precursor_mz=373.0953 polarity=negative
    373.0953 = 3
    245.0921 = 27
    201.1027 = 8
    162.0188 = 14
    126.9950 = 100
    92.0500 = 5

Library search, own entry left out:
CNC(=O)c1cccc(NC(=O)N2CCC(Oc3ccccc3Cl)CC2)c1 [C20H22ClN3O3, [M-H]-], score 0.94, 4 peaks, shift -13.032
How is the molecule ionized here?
[M-H]-
Based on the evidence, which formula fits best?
C19H19ClN2O4
Write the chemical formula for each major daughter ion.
245.0921 C13H13N2O3-, 201.1027 C12H13N2O-, 162.0188 C8H4NO3-, 126.9950 C6H4ClO-, 92.0500 C6H6N-
Putative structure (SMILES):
O=C(O)c1cccc(NC(=O)N2CCC(Oc3ccccc3Cl)CC2)c1
Instrument:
Orbitrap ID-X
CE:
NCE 30
